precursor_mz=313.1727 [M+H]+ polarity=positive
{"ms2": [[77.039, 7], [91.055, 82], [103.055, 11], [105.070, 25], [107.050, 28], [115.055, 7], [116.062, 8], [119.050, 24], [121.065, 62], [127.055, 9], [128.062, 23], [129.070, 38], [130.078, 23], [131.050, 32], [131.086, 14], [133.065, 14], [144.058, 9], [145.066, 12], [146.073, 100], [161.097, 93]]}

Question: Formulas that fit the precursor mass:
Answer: C17H26FO2P (-0.1 ppm), C18H26ClFO (-0.6 ppm), C11H20N8O3 (-1.3 ppm), C16H22F2N2O2 (+1.6 ppm), C21H25Cl (+3.0 ppm); 26 CHNOPSFCl formulas within 10 ppm
Question: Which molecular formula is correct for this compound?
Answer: C16H22F2N2O2
Question: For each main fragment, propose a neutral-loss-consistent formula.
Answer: 161.097 C11H13O+, 146.073 C10H10O+, 129.070 C10H9+, 121.065 C8H9O+, 91.055 C7H7+
Question: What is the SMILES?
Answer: COc1cccc(C2CC(N(C)CC(=O)NCC(F)F)C2)c1
Question: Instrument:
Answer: Bruker timsTOF Pro 2
Question: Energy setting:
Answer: 40 eV
Question: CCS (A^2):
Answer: 180.7
